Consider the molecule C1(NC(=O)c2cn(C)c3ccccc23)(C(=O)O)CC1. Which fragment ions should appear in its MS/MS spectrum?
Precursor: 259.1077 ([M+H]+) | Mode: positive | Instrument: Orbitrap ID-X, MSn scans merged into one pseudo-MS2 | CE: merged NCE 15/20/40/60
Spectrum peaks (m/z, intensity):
51.0229	7	C4H3+
77.0385	21	C6H5+
95.0491	23
102.0464	3
103.0542	24
105.0447	4
128.0494	3	C9H6N+
130.0651	36	C9H8N+
158.0600	100	C10H8NO+
